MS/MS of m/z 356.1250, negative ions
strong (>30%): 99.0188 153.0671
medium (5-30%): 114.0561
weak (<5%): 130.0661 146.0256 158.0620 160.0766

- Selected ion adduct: [M-H]-
- Neutral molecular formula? C18H19N3O5
- Inferred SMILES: c1cn(Cc2ccccc2)c(=O)n(CC(=O)N2CCC(C(=O)O)C2)c1=O
- Instrument: Bruker timsTOF Pro 2
- Energy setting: 40 eV
- Collision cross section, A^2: 190.6
